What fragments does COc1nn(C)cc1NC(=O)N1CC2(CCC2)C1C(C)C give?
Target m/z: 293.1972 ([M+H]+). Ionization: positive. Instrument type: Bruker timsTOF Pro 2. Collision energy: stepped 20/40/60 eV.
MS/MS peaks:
293.1974,"32" 183.0883,"7" 171.0884,"3" 154.0622,"100" 140.1442,"8" 139.0384,"18" 128.0827,"2" 126.0669,"7" 123.1174,"7" 83.0481,"3" 81.0704,"8" 79.0549,"3"
